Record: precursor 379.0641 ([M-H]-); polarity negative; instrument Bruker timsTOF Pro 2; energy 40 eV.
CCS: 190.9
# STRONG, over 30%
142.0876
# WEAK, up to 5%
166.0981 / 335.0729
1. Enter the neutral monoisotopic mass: 380.0710
2. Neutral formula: C16H17ClN4O3S
3. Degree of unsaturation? 10
4. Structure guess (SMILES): O=C(O)CC1CCCN(C(=O)Nc2nnc(-c3cccc(Cl)c3)s2)C1
